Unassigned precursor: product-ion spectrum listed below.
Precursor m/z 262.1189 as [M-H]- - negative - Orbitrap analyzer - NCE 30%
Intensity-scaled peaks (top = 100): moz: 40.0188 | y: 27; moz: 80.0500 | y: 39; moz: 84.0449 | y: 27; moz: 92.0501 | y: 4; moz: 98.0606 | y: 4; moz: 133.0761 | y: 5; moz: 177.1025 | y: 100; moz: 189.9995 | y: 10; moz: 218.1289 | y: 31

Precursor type [M-H]-; M(neutral) = 262.1189 + 1.0073 = 263.1262 Da.
Formula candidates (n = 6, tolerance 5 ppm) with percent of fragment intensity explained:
C8H18ClN7O +0.2 ppm, 81%
C7H18N7O2P +0.8 ppm, 94%
C11H19F2N3S -2.3 ppm, 30%
C13H17N3O3 -3.1 ppm, 96%
C13H20ClF2N +3.6 ppm, 28%
Rather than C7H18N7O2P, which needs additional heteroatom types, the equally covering C13H17N3O3 is selected (-3.1 ppm, RDBE 7).
Given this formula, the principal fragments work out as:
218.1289 C12H16N3O-, loss of carbon dioxide (CO2)
133.0761 C8H9N2-, loss of C5H7NO3
84.0449 C4H6NO-, loss of C9H10N2O2
80.0500 C5H6N-, loss of C8H10N2O3
40.0188 C2H2N-, loss of C11H14N2O3
In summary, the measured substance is O=C(O)c1cc(C2CCN(C(=O)C3CC3)CC2)[nH]n1, of composition C13H17N3O3.
